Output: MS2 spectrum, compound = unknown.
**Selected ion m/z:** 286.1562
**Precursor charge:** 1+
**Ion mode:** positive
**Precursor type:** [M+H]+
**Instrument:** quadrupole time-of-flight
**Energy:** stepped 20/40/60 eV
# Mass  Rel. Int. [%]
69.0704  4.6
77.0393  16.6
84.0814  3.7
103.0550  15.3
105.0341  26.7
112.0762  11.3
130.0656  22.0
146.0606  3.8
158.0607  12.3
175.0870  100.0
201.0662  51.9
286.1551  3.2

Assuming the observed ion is [M+H]+, M is 286.1562 - 1.0073 = 285.1489 Da.
With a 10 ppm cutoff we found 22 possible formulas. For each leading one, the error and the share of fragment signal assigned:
C7H21FN7O2P +3.8 ppm, 71%
C16H19N3O2 +4.2 ppm, 100%
C13H23ClF3N +6.4 ppm, 32%
C11H20ClN7 +7.2 ppm, 49%
C9H16FN9O +9.6 ppm, 81%
The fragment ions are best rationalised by C16H19N3O2 (delta +4.2 ppm, RDBE 9).
Sub-formulas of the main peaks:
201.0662 C11H9N2O2+, loss of C5H11N
175.0870 C10H11N2O+, loss of C6H9NO
158.0607 C10H8NO+, loss of C6H12N2O
130.0656 C9H8N+, loss of C7H12N2O2
112.0762 C6H10NO+, loss of C10H10N2O
77.0393 C6H5+, loss of C10H15N3O2; phenyl
69.0704 C5H9+, loss of C11H11N3O2
Substructure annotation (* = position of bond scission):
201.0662 *C(=O)NCc1cc(-c2ccccc2)on1
175.0870 *NCc1cc(-c2ccccc2)on1
158.0607 *Cc1cc(-c2ccccc2)on1
112.0762 *C(=O)N1CCC1CC
The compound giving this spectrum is 2-ethyl-N-[(5-phenyl-1,2-oxazol-3-yl)methyl]azetidine-1-carboxamide, C16H19N3O2, SMILES CCC1CCN1C(=O)NCc1cc(-c2ccccc2)on1.
